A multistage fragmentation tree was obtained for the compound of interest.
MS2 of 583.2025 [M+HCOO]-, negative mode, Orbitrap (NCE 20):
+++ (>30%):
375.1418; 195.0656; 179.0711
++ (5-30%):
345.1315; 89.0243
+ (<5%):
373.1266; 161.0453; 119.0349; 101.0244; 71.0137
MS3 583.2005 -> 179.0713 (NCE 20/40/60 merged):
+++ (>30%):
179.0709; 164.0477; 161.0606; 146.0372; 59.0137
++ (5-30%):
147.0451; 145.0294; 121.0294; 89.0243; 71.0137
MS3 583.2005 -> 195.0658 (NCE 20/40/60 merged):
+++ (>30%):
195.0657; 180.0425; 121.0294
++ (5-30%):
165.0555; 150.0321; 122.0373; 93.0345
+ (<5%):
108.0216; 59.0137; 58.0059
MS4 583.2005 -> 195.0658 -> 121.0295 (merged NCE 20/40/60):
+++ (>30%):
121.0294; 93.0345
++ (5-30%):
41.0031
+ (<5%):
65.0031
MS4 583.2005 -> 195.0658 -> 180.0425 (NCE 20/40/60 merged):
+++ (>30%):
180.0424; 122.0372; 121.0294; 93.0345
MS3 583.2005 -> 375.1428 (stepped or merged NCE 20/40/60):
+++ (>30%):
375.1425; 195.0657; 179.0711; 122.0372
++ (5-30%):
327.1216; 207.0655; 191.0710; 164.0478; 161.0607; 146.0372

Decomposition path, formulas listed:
C27H35O14- -(C17H24O11)-> C10H11O3-
C27H35O14- -(C17H24O10)-> C10H11O4- -(C3H6O2)-> C7H5O2-
C27H35O14- -(C17H24O10)-> C10H11O4- -(CH3)-> C9H8O4-
C27H35O14- -(C7H12O7)-> C20H23O7-
Formula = C26H34O12
Class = Lignan glycosides
Np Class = Shikimates and Phenylpropanoids > Lignans
Smiles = COc1cc(CC2(O)COC(c3ccc(OC4OC(CO)C(O)C(O)C4O)c(OC)c3)C2CO)ccc1O
Name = Olivil 4'-O-beta-D-glucopyranoside
